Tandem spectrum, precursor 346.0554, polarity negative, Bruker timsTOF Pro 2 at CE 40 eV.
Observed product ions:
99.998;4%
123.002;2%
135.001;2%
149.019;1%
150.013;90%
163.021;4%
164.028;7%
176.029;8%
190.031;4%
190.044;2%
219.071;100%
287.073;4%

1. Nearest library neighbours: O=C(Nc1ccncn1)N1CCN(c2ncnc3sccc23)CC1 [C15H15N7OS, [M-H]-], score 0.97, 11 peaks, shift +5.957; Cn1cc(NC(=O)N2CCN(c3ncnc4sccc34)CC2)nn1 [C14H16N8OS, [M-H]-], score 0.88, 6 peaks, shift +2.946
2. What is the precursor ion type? [M-H]-
3. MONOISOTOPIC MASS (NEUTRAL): 347.0623
4. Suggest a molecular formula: C13H13N7OS2
5. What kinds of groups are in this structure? urea, piperazine, thiophene, pyrimidine
6. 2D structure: O=C(Nc1cnsn1)N1CCN(c2ncnc3sccc23)CC1
